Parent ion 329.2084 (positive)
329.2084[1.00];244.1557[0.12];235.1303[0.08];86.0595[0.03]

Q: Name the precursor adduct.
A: [M+H]+
Q: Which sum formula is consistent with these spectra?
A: C17H24N6O
Q: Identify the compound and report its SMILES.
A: c1(N2CCN(C(C)=O)C3(CCCCC3)C2)ncnc2c1cnn2C
Q: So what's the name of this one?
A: 1-(4-{1-methyl-1H-pyrazolo[3,4-d]pyrimidin-4-yl}-1,4-diazaspiro[5.5]undecan-1-yl)ethan-1-one
Q: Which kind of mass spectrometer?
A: Orbitrap ID-X
Q: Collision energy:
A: 20% (normalized)
